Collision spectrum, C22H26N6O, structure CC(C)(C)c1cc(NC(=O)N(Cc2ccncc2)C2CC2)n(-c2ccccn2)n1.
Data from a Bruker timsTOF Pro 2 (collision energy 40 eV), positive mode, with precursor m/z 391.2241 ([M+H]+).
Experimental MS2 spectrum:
92.050 [8] "C6H6N+"
119.061 [4] "C7H7N2+"
144.056 [3] "C8H6N3+"
147.092 [5] "C9H11N2+"
149.108 [9] "C9H13N2+"
187.063 [15] "C9H7N4O+"
243.125 [100] "C13H15N4O+"
Collision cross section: 210.0
